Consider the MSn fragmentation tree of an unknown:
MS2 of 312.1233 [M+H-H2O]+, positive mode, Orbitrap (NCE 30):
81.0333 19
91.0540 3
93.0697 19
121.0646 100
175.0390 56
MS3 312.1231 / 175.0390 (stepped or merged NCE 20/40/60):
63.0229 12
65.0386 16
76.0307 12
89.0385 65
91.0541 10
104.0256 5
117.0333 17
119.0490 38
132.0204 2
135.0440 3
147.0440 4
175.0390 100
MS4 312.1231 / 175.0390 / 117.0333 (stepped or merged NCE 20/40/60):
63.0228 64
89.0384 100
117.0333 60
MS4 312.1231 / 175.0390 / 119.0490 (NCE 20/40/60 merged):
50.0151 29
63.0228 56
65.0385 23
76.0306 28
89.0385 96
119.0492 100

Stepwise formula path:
C18H18NO4+, minus C8H11NO gives C10H7O3+, minus C2H2O2 gives C8H5O+
C18H18NO4+, minus C8H11NO gives C10H7O3+, minus C2O2 gives C8H7O+
- Provide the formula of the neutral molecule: C18H19NO5
- Annotated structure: COc1cccc2cc(C(=O)NCC(C)(O)Cc3ccco3)oc12
